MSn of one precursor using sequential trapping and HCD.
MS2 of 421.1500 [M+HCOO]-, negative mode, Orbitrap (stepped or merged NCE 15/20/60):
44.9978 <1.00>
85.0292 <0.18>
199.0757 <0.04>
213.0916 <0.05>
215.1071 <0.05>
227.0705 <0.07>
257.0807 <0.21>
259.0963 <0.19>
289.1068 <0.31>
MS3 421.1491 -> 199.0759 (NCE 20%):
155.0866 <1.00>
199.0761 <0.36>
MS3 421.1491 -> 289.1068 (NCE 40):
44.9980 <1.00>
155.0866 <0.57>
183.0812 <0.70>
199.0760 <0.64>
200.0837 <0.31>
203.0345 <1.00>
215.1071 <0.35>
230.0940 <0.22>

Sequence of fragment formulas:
C21H25O9- -(C8H14O7)-> C13H11O2-
C21H25O9- -(C5H8O4)-> C16H17O5-
Empirical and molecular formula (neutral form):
C20H24O7
Annotation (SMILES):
C=C(C)C(=O)OC1C(C=O)=CCCC(CO)=CC2OC(=O)C(=C)C2C1OC
